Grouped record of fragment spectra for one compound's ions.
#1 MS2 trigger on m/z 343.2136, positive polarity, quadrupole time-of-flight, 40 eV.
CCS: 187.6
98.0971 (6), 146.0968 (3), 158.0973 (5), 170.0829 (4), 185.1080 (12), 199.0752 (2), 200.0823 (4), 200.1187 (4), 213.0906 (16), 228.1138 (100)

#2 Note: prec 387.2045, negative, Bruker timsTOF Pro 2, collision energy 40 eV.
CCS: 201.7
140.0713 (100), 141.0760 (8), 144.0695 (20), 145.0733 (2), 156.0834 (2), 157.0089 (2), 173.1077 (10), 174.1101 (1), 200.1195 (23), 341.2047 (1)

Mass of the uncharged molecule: 342.2063 from 343.2136 as [M+H]+, 342.2063 from 387.2045 as [M+HCOO]-.
So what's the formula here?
C19H26N4O2
Write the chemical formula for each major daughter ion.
from the [M+H]+ precursor, 228.1138 C13H14N3O+; 200.1187 C12H14N3+; 200.0823 C11H10N3O+; 185.1080 C12H13N2+; 98.0971 C6H12N+
In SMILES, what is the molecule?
CCc1c(NC(=O)NC2CCCCC2O)cnn1-c1ccccc1C
What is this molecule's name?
3-[5-ethyl-1-(2-methylphenyl)-1H-pyrazol-4-yl]-1-[(1S,2S)-2-hydroxycyclohexyl]urea
